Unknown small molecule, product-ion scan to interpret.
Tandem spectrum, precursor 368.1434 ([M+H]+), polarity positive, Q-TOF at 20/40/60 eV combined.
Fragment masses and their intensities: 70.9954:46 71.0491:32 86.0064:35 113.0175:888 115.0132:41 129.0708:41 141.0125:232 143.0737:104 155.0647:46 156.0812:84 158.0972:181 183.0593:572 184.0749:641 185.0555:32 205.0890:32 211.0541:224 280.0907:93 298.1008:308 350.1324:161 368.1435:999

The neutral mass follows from [M+H]+ as 368.1434 - 1.0073 = 367.1361 Da.
How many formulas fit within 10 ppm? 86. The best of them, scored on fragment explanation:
C13H21N9S2 0.0 ppm, 91%
C11H23FN7O2PS +1.5 ppm, 97%
C20H21N3O2S +1.8 ppm, 98%
C10H19F2N9O2S +2.9 ppm, 91%
C18H23FNO4P +3.4 ppm, 96%
Since C20H21N3O2S explains more fragment intensity than any rival, it was chosen (+1.8 ppm, RDBE 12).
How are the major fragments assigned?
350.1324 C20H20N3OS+, loss of water (H2O)
298.1008 C16H16N3OS+, loss of C4H6O
280.0907 C16H14N3S+, loss of C4H8O2
184.0749 C12H10NO+, loss of C8H12N2OS
183.0593 C8H11N2OS+, loss of C12H11NO
158.0972 C11H12N+, loss of C9H10N2O2S
143.0737 C10H9N+, loss of C10H13N2O2S
141.0125 C5H5N2OS+, loss of C15H17NO
113.0175 C4H5N2S+, loss of C16H17NO2
Formula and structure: C20H21N3O2S; Cc1ccc2ccccc2c1NC(=O)Cc1csc(NC(=O)C(C)C)n1
